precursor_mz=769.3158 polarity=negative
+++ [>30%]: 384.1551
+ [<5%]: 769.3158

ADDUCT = [2M-H]-
FORMULA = C18H22F3N3O3
INSTRUMENT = Bruker timsTOF Pro 2
COLLISION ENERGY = 20 eV
CCS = 265.4
